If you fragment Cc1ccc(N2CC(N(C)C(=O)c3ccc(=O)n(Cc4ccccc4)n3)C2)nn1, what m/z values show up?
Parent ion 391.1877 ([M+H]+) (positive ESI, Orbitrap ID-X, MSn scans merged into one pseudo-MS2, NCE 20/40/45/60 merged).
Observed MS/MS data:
42.0338 / 4
53.0385 / 5
65.0385 / 11
66.0337 / 9
80.0493 / 5
91.0540 / 24
93.0446 / 7
94.0650 / 3
95.0602 / 3
107.0602 / 4
121.0759 / 5
122.0711 / 5
147.0789 / 2
148.0867 / 100
231.0765 / 3
391.1876 / 62
